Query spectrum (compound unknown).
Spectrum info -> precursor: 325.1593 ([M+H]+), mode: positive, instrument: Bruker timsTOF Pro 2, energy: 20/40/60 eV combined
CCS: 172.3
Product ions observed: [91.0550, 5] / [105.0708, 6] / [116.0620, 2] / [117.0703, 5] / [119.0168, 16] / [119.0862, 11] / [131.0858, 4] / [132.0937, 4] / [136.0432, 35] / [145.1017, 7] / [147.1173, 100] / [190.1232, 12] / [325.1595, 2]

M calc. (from [M+H]+): 325.1593 - 1.0073 = 324.1520 Da
My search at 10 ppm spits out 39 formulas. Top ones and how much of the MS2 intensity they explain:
C16H22ClFN4 +1.0 ppm, 100%
C14H18F2N6O +3.1 ppm, 100%
C14H21FN6S -3.8 ppm, 100%
C16H24N2O3S +3.9 ppm, 100%
C17H17FN6 +6.6 ppm, 100%
Tie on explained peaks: C16H24N2O3S vs C17H17FN6. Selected C16H24N2O3S at +3.9 ppm, RDBE 6.
Fragment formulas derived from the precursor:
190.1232 C12H16NO+, loss of C4H9NO2S
147.1173 C11H15+, loss of C5H10N2O3S
145.1017 C11H13+, loss of C5H12N2O3S
136.0432 C4H10NO2S+, loss of C12H15NO
119.0862 C9H11+, loss of C7H14N2O3S
119.0168 C4H7O2S+, loss of C12H18N2O
105.0708 C8H9+, loss of C8H16N2O3S
Fragment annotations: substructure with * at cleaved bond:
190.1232 *C(=O)NCCc1c(C)cc(C)cc1C
147.1173 *CCc1c(C)cc(C)cc1C
145.1017 *CCc1c(C)cc(C)cc1C
136.0432 *NCC1CS(=O)(=O)C1
Verdict: 3-[(1,1-dioxo-1lambda6-thietan-3-yl)methyl]-1-[2-(2,4,6-trimethylphenyl)ethyl]urea, formula C16H24N2O3S, SMILES Cc1cc(C)c(CCNC(=O)NCC2CS(=O)(=O)C2)c(C)c1.
